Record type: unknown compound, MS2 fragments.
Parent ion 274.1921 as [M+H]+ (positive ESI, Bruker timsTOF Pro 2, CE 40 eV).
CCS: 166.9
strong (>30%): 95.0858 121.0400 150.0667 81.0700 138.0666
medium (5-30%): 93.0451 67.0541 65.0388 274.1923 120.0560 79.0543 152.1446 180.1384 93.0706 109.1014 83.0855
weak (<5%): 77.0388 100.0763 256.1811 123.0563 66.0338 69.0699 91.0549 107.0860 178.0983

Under [M+H]+, neutral M equals 274.1921 - 1.0073 = 273.1848 Da.
Considering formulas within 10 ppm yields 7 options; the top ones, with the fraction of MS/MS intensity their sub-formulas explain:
C13H24FN3O2 -1.6 ppm, 51%
C16H23N3O +2.6 ppm, 100%
C14H28NO2P -3.4 ppm, 50%
C9H20FN9 +8.2 ppm, 54%
The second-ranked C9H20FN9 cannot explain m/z 152.1446, whereas C16H23N3O assigns it as C10H18N+.
The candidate C16H23N3O wins on explained fragment intensity; error +2.6 ppm, RDBE 7.
Key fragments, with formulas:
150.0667 C7H8N3O+, loss of C9H16
138.0666 C6H8N3O+, loss of C10H16
121.0400 C6H5N2O+, loss of C10H19N
95.0858 C7H11+, loss of C9H13N3O
81.0700 C6H9+, loss of C10H15N3O
Substructure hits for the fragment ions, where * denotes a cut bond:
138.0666 *N(*)C(=O)c1ccc(C)nn1
121.0400 *C(=O)c1ccc(C)nn1
81.0700 *C1(*)CCCCC1
Confirmed: Cc1ccc(C(=O)N2CCCC3(CCCCC3)C2)nn1 (C16H23N3O).
